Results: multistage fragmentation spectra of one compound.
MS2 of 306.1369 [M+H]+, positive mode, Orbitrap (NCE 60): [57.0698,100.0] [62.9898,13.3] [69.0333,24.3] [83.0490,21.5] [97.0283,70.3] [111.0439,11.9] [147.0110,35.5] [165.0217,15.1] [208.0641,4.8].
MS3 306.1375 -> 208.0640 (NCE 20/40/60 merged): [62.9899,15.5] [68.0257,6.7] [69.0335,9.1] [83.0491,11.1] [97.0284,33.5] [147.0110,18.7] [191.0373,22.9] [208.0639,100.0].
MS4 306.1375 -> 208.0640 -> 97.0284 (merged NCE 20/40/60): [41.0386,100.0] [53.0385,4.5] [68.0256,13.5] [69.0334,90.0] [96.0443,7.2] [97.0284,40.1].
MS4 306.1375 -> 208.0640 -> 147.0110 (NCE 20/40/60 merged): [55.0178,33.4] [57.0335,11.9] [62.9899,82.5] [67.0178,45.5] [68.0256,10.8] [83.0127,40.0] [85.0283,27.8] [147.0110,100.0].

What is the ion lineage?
C13H24NO5S+ -(C6H10O)-> C7H14NO4S+ -(C2H9NO2S)-> C5H5O2+
C13H24NO5S+ -(C6H10O)-> C7H14NO4S+ -(C2H7NO)-> C5H7O3S+
Which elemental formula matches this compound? C13H23NO5S. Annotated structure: C(C)(C)(C)CC(=O)NCC1(C(=O)OC)CC1S(C)(=O)=O. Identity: rac-methyl (1R,2R)-1-[(3,3-dimethylbutanamido)methyl]-2-methanesulfonylcyclopropane-1-carboxylate.
